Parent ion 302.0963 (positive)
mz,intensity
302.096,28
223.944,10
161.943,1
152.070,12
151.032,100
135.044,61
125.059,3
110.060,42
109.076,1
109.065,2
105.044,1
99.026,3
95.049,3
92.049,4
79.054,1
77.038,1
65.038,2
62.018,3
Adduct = [M+H]+
Formula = C15H15N3O2S
Smiles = COc1ccc(C(=O)NC(=S)Nc2ncccc2C)cc1
Instrument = Orbitrap ID-X
Collision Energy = NCE 15/20/60 merged
